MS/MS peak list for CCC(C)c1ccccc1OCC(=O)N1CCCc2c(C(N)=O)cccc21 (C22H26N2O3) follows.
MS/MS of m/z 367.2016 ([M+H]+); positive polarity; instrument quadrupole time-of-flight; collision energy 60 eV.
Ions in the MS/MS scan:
91.0545 (29, C7H7+), 118.0658 (79, C8H8N+), 131.0732 (34, C9H9N+), 132.0809 (41, C9H10N+), 146.0608 (22, C9H8NO+), 174.0920 (100, C11H12NO+), 217.0978 (23, C12H13N2O2+)
CCS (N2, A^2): 193.9
